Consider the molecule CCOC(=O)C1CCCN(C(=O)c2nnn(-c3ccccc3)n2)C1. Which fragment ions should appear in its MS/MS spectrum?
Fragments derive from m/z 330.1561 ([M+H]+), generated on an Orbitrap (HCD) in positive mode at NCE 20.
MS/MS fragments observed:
**Tall (> 30 %)** 302.150, 202.107, 156.102 [C8H14NO2+]
**Medium (5–30 %)** 330.155 [C16H20N5O3+], 274.118, 184.097 [C9H14NO3+], 158.117 [C8H16NO2+], 152.071 [C8H10NO2+], 128.070 [C6H10NO2+], 92.049 [C6H6N+], 84.081 [C5H10N+]
**Short (≤ 5 %)** 246.149, 112.112 [C7H14N+], 112.076 [C6H10NO+], 105.045
